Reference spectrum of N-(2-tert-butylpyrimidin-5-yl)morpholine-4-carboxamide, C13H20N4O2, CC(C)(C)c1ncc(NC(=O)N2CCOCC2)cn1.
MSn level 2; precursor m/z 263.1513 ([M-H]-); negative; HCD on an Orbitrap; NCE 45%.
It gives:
strong (>30%): 150.1029 [C8H12N3-] 86.0605 [C4H8NO-]
medium (5-30%): 176.0822 [C9H10N3O-] 56.0501 [C3H6N-]
